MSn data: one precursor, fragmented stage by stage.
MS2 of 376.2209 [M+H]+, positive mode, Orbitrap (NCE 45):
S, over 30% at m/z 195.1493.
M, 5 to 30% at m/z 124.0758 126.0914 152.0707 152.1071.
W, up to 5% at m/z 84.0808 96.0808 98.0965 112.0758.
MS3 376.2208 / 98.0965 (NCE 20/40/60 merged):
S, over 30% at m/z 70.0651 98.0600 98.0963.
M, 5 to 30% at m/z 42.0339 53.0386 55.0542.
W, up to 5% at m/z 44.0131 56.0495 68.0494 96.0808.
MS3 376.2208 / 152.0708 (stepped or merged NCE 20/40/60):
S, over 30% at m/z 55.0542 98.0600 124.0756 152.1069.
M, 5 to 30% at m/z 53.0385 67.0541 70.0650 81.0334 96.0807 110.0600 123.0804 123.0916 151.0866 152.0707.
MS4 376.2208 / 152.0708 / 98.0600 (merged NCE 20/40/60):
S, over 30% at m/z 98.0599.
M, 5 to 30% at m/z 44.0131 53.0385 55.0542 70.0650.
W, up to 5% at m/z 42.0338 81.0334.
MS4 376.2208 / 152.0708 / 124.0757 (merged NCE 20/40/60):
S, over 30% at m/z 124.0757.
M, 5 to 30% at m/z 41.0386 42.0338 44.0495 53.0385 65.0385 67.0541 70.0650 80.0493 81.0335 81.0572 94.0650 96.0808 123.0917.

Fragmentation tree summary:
C18H29F3N3O2+, minus C12H17F3N2O2 gives C6H12N+
C18H29F3N3O2+, minus C10H19F3N2 gives C8H10NO2+, minus C3H2O gives C5H8NO+
C18H29F3N3O2+, minus C10H19F3N2 gives C8H10NO2+, minus CO gives C7H10NO+
FORMULA: C18H28F3N3O2
SMILES: C1(C(F)(F)F)CCCN(C(=O)CN2CCCC(C(=O)NCC3CC3)C2)C1
